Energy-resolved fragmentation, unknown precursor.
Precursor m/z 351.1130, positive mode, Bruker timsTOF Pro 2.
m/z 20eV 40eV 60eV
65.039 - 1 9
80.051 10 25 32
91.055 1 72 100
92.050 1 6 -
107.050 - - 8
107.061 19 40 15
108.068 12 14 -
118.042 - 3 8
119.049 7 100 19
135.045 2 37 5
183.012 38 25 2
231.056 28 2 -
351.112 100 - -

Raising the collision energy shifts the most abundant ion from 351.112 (C15H19N4O4S+) to 91.055 (C7H7+).
What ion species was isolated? [M+H]+
Interpreted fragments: 183.012 C8H7O3S+; 119.049 C8H7O+; 108.068 C6H8N2+; 107.061 C6H7N2+; 91.055 C7H7+; 80.051 C5H6N+
Empirical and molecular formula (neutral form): C15H18N4O4S
Suggested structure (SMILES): COC1CN(S(=O)(=O)c2cccc3c2OCC3)CC1c1c[nH]nn1
